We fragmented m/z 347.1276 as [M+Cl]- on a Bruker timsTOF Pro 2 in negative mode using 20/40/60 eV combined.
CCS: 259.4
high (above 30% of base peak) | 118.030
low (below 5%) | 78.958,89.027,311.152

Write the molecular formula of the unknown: C17H20N4O2. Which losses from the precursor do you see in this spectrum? ClH (hydrogen chloride) to 311.152. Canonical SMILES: c1cc(OCCN2CC(OC)CC2c2ncc[nH]2)ccc1C#N.
